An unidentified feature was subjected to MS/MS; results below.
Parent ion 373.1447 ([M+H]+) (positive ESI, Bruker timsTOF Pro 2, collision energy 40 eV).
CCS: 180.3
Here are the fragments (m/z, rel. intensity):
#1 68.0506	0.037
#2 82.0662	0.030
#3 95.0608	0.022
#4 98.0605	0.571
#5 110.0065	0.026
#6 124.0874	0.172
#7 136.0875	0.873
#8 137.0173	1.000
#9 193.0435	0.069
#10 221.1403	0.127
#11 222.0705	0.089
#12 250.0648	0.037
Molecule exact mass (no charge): 372.1368. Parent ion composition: C17H21N6O2S+. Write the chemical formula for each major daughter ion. 221.1403 C11H17N4O+, 137.0173 C6H5N2S+, 136.0875 C7H10N3+, 124.0874 C6H10N3+, 98.0605 C5H8NO+. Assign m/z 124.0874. C6H10N3+. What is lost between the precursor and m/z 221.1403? C6H4N2OS. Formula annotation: C17H20N6O2S. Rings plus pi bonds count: 11. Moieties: tertiary amine; morpholine; thiophene. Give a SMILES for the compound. Cn1c(CN2CCOCC2c2nc(-c3cccs3)no2)nnc1C1CC1.
